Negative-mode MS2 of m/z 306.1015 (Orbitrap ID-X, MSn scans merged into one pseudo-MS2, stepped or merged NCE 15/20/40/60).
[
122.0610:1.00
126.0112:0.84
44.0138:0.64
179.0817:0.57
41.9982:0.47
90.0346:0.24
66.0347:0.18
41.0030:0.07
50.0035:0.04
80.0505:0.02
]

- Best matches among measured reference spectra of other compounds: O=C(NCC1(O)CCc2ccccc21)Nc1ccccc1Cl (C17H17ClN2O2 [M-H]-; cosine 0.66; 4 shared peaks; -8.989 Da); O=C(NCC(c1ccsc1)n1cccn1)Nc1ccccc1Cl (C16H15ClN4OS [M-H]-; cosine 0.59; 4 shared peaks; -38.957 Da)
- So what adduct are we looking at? [M-H]-
- Exact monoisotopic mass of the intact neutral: 307.1088
- Which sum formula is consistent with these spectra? C15H18ClN3O2
- Which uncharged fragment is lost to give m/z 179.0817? C6H6ClN
- SMILES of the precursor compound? Cn1cccc1C(O)CCNC(=O)Nc1ccccc1Cl
